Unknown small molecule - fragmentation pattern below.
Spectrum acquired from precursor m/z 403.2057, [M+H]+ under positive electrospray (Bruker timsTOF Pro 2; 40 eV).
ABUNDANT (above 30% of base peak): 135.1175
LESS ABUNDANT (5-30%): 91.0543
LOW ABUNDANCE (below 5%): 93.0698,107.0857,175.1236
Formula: C22H30N2O3S
Name: 1-(adamantane-1-carbonyl)-4-phenylmethanesulfonylpiperazine
Smiles: C12CC3CC(C1)CC(C(=O)N1CCN(S(=O)(=O)Cc4ccccc4)CC1)(C3)C2
